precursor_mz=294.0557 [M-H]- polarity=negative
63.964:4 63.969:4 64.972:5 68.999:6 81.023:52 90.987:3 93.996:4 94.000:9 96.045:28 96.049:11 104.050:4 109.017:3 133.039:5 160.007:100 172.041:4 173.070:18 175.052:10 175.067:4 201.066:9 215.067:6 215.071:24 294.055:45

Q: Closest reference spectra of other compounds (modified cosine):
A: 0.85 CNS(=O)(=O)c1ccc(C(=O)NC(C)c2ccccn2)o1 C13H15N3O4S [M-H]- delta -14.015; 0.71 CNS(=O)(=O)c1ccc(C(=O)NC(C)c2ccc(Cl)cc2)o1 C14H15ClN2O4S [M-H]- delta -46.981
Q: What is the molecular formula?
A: C12H13N3O4S
Q: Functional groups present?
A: amide; sulfonamide; pyridine; furan
Q: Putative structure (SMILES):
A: CNS(=O)(=O)c1ccc(C(=O)NCc2ccccn2)o1
Q: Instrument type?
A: Bruker timsTOF Pro 2
Q: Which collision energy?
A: 20/40/60 eV combined
Q: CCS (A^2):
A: 172.4
